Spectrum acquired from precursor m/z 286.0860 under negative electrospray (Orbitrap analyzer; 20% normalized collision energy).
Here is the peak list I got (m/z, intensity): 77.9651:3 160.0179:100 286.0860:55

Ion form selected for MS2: [M-H]-. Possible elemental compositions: C12H10FN7O (+0.7 ppm), C12H18FN3S2 (+2.3 ppm), C11H17N3O4S (-2.4 ppm), C17H12F3N (+3.8 ppm), C15H9N7 (+4.6 ppm); 19 CHNOPSFCl formulas within 5 ppm. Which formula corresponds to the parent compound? C11H17N3O4S. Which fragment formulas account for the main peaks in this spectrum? 160.0179 C4H6N3O2S-. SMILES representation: Cn1cc(S(=O)(=O)NCC2(C(=O)O)CCCC2)cn1.
